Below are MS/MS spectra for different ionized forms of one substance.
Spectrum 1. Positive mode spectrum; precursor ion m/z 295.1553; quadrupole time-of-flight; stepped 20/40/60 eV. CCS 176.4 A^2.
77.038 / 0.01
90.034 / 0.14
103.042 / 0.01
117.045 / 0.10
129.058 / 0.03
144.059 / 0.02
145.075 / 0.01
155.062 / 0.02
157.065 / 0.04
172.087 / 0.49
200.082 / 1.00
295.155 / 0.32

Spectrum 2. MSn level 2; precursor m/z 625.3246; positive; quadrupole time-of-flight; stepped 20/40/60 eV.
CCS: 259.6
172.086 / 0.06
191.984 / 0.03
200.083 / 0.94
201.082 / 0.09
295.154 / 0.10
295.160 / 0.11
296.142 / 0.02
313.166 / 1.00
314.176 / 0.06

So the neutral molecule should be 312.1586 from 295.1553 as [M+H-H2O]+, 312.1587 from 625.3246 as [2M+H]+.
1. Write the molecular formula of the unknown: C17H20N4O2
2. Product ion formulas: from the [2M+H]+ precursor, 313.166 C17H21N4O2+, 295.154 C17H19N4O+, 200.083 C11H10N3O+, 172.086 C10H10N3+
3. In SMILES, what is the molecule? CCc1nc(-c2ccc(C(=O)N3CC(O)C4(CC4)C3)cc2)n[nH]1
